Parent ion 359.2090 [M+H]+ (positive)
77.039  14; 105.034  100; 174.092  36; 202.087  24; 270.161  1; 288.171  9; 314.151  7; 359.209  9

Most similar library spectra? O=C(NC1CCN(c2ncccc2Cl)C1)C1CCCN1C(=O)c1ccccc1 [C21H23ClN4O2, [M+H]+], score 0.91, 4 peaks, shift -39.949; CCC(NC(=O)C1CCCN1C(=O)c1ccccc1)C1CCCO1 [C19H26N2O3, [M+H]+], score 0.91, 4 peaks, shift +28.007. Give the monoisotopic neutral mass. 358.2005. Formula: C19H26N4O3. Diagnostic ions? 105.034 = benzoyl; 77.039 = phenyl. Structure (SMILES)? CCNC(=O)N1CCC(NC(=O)C2CCCN2C(=O)c2ccccc2)C1. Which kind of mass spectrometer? Bruker timsTOF Pro 2. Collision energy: stepped 20/40/60 eV. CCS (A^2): 250.1.
